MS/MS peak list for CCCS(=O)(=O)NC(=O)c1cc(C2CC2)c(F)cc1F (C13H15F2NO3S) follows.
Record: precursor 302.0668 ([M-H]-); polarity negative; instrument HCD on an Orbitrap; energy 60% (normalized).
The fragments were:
small [<5%]: 63.9618 113.0387
medium [5-30%]: 153.0509 151.0553
large [>30%]: 133.0448 41.9980
